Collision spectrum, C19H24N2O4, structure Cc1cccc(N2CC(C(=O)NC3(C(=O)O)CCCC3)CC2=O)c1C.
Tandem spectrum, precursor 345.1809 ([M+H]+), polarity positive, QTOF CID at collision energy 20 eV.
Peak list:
Ion m/z:
345.1814,327.1719,299.1758,234.1122,216.1022,212.0921,188.1075,166.0870,134.0969,130.0871,84.0817
RelativeIntensity:
100,3,31,4,2,14,4,3,67,2,4
assignment:
C19H25N2O4+,C19H23N2O3+,C18H23N2O2+,-,C13H14NO2+,C10H14NO4+,C12H14NO+,C9H12NO2+,C9H12N+,C6H12NO2+,C5H10N+
